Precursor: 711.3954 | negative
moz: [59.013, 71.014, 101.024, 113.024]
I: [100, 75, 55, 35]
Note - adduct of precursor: [M+HCOO]-. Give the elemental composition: C36H58O11. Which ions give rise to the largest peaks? 101.024 C4H5O3-; 71.014 C3H3O2-; 59.013 C2H3O2-. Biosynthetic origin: Terpenoids > Triterpenoids > Oleanane triterpenoids. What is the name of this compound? 3-(Hexopyranosyloxy)-2,6,23-trihydroxyolean-12-en-28-oic acid. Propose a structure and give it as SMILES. CC12CC(O)C(OC3OC(CO)C(O)C(O)C3O)C(C)(CO)C1C(O)CC1(C)C2CC=C2C3CC(C)(C)CCC3(C(=O)O)CCC21C. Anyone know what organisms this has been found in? Planchonella obovata, Madhuca longifolia. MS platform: Orbitrap ID-X. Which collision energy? NCE 60%.
